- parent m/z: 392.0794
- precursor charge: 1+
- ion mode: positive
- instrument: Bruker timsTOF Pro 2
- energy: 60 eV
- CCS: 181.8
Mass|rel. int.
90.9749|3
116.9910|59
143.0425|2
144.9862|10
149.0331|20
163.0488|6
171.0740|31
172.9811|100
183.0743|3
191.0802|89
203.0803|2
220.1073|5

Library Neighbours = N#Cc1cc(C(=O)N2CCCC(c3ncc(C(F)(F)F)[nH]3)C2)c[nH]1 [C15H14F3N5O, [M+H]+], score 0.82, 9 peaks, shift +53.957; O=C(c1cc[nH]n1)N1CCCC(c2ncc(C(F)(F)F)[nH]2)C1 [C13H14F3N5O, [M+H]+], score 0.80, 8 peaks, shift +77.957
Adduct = [M+H]+
Formula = C16H14ClF4N3O2
Precursor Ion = C16H15ClF4N3O2+
Smiles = O=C(c1cc(F)cc(Cl)c1O)N1CCCC(c2ncc(C(F)(F)F)[nH]2)C1
